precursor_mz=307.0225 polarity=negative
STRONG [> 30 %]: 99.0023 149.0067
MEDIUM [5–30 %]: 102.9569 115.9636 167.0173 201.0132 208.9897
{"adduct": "[M-H]-", "formula": "C13H12N2O3S2", "fragments": "167.0173 C8H7O2S-, 149.0067 C8H5OS-, 99.0023 C3H3N2S-", "smiles": "c1(SCC(=O)Nc2nccs2)ccccc1C(=O)OC", "instrument": "Orbitrap ID-X", "collision_energy": "NCE 30%"}
